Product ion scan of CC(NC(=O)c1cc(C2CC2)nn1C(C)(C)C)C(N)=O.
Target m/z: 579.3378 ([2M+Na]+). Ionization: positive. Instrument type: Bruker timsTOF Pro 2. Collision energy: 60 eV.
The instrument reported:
strong (>30%): 245.1016 [C10H14N4NaO2+] 301.1639 [C14H22N4NaO2+]
weak (<5%): 256.1416 [C13H19N3NaO+]
